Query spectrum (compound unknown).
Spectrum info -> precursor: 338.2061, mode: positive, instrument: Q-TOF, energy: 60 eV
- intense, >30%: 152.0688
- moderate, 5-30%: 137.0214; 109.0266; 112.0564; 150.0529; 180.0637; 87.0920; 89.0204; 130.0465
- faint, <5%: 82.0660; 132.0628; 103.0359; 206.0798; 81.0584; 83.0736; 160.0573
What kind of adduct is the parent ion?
[M+H]+
Neutral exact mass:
337.1977
Give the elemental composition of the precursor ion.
C15H27F3N3O2+
Assign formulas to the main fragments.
180.0637 C7H9F3NO+; 152.0688 C6H9F3N+; 150.0529 C6H7F3N+; 137.0214 C5H4F3O+; 130.0465 C6H6F2N+; 109.0266 C4H4F3+; 89.0204 C4H3F2+; 87.0920 C4H11N2+
Annotate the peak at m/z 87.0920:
C4H11N2+
Identify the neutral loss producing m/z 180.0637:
C8H18N2O
Write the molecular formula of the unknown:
C15H26F3N3O2
How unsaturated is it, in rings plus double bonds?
3
Can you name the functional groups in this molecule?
amide; alcohol; tertiary amine; piperazine; pyrrolidine; trifluoromethyl
SMILES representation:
CN1CC(C(=O)N2CCN(C(C)(C)CO)CC2)C(C(F)(F)F)C1
